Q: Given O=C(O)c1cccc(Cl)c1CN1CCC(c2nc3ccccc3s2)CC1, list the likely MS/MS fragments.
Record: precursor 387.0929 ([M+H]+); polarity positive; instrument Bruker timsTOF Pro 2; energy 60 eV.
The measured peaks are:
• 202.069[19]
• 187.045[13]
• 186.037[15]
• 180.021[21]
• 174.037[16]
• 173.030[16]
• 169.005[100]
• 162.037[21]
• 136.022[18]
• 125.016[16]
• 89.039[19]
• 77.039[37]
CCS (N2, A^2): 184.1
